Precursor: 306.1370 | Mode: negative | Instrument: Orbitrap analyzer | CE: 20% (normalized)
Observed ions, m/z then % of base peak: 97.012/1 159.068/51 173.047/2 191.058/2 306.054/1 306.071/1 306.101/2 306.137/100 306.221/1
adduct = [M-H]-
candidate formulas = C15H22N3O2P (-2.2 ppm), C16H22ClN3O (-2.8 ppm), C17H17N5O (+3.1 ppm), C9H18F5N5O (+3.7 ppm); 13 CHNOPSFCl formulas within 5 ppm
formula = C17H17N5O
fragments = 159.068 C8H7N4-
groups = amide, benzene ring, pyridine
smiles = Cc1cc(C)cc(NC(=O)Cc2nc(-c3ccccn3)n[nH]2)c1
name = N~1~-(3,5-DIMETHYLPHENYL)-2-[3-(2-PYRIDYL)-1H-1,2,4-TRIAZOL-5-YL]ACETAMIDE
